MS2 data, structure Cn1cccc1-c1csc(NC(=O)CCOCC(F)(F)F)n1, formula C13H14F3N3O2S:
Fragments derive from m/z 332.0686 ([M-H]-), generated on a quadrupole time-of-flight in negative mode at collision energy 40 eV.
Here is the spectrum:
68.997, 959 C3HO2-;
95.026, 999;
99.007, 789 C2H2F3O-;
136.023, 335;
177.037, 912;
195.039, 656;
232.055, 780 C11H10N3OS-
CCS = 174.8
